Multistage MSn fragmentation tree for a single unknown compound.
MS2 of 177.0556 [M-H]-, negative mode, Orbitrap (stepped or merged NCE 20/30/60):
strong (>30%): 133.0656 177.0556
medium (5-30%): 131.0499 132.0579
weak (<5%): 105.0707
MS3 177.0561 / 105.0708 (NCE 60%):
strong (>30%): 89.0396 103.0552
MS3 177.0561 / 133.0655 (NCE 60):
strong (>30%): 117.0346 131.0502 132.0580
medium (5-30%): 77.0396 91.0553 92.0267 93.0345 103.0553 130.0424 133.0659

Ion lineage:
C10H9O3-, minus C2O3 gives C8H9-
C10H9O3-, minus CO2 gives C9H9O-
formula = C10H10O3
class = Benzofurans / Benzofuranones
np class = Polyketides / Cyclic polyketides
smiles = CCC1OC(=O)c2cc(O)ccc21
name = 3-ethyl-6-hydroxyphthalide
